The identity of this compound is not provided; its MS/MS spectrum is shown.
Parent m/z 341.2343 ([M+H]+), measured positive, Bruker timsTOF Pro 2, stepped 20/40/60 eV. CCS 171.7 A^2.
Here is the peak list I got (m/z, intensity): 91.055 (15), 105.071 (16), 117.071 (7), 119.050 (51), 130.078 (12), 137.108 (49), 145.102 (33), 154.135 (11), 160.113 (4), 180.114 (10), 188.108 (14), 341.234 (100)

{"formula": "C20H28N4O", "smiles": "Cc1ccccc1C1CCCN1C(=O)NCCc1c(C)nn(C)c1C"}
